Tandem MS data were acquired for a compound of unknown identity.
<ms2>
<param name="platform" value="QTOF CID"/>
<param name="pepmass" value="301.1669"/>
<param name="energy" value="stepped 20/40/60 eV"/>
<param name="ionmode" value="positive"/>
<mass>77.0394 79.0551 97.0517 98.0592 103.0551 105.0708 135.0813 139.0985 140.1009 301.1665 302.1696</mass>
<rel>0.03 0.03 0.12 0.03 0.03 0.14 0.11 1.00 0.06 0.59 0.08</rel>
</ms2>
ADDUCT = [M+H]+
NEUTRAL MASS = 300.1586
PRECURSOR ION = C16H21N4O2+
FRAGMENTS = 139.0985 C6H11N4+, 135.0813 C9H11O+, 105.0708 C8H9+, 97.0517 C3H5N4+
FORMULA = C16H20N4O2
GROUPS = amide, methoxy, benzene ring
SMILES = COc1ccc(C)cc1CC(=O)Nc1nnc2n1CCCC2
